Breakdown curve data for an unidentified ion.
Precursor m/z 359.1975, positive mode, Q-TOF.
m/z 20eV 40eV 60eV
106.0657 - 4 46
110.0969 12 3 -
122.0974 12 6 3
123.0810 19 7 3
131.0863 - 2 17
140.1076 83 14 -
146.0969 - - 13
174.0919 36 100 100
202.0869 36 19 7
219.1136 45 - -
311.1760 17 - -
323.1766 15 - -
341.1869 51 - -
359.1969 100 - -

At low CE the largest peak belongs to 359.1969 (C20H27N2O4+); by high CE, 174.0919 (C11H12NO+) is largest.
By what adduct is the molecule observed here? [M+H]+
Peak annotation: 341.1869 C20H25N2O3+; 323.1766 C20H23N2O2+; 311.1760 C19H23N2O2+; 219.1136 C12H15N2O2+; 202.0869 C12H12NO2+; 174.0919 C11H12NO+; 146.0969 C10H12N+; 140.1076 C8H14NO+
Anyone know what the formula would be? C20H26N2O4
Deduced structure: N1(c2ccc(CC(=O)NC3CC(O)C34CCOCC4)cc2)CCCC1=O
